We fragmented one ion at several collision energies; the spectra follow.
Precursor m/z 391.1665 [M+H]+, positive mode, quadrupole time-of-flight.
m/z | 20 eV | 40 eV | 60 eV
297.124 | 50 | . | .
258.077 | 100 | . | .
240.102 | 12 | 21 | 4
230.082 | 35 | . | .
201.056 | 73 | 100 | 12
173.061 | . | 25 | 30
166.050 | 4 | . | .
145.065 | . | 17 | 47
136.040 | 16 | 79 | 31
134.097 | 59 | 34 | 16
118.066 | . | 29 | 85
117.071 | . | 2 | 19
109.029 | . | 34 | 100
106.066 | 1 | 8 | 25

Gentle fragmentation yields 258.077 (C14H12NO4+) as the main ion, while stronger fragmentation makes 109.029 (C6H5O2+) the main ion.
Fragment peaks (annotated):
297.124 C17H17N2O3+; 258.077 C14H12NO4+; 230.082 C13H12NO3+; 201.056 C12H9O3+; 173.061 C11H9O2+; 145.065 C10H9O+; 136.040 C7H6NO2+; 134.097 C9H12N+
Formula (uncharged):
C23H22N2O4
Enter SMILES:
O=C(NCC(=O)N1CCCc2ccccc21)c1occc1COc1ccccc1
